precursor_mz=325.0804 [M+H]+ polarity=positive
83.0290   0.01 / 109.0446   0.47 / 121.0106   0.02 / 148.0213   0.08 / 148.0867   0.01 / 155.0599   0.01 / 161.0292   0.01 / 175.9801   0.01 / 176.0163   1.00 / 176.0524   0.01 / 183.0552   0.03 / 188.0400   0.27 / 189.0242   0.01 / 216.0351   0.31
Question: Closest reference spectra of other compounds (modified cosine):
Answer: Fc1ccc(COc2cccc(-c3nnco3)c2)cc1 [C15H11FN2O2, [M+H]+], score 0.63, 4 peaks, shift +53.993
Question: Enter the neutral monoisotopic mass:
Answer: 324.0733
Question: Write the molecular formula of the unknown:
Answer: C18H13FN2OS
Question: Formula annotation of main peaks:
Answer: 216.0351 C11H8N2OS+; 188.0400 C10H8N2S+; 176.0163 C9H6NOS+; 148.0213 C8H6NS+; 109.0446 C7H6F+
Question: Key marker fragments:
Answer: 109.0446 = fluorobenzyl
Question: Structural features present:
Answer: nitrile, thioether, benzene ring, pyridine, aryl fluoride
Question: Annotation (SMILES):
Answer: N#CCSc1nccc2c(OCc3ccc(F)cc3)cccc12
Question: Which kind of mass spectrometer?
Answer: Orbitrap ID-X
Question: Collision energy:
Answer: NCE 60%
